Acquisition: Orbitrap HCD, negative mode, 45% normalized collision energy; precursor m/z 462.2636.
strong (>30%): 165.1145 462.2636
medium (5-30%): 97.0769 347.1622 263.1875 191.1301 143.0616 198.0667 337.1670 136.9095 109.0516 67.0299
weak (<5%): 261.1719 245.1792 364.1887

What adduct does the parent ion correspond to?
[M-H]-
Candidate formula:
C25H33N7O2
Inferred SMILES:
c1cc(-n2ccnc2)ccc1CNC(=O)c1cnc(NCCCC)nc1NC1CCC(O)CC1
